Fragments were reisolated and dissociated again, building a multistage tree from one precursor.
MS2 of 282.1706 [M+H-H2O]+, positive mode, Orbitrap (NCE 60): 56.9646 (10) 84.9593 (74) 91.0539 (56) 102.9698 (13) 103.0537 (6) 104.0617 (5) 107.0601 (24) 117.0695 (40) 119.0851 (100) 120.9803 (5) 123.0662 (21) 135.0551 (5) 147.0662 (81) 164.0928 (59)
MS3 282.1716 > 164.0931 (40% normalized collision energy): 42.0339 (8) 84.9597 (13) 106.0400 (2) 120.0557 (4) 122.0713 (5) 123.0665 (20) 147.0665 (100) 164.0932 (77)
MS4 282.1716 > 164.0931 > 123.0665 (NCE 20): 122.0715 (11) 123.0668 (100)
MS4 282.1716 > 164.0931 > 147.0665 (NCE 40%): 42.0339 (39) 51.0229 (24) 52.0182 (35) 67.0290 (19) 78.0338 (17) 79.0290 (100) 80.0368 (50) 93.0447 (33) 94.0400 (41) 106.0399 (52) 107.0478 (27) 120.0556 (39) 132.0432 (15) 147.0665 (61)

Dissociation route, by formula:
C16H20N5+ -(C9H10)-> C7H10N5+ -(C2H3N)-> C5H7N4+
C16H20N5+ -(C9H10)-> C7H10N5+ -(H3N)-> C7H7N4+
State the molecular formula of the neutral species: C16H21N5O. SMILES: Cn1ccc(-c2[nH]ncc2C(=O)NC2CC23CCCCC3)n1.
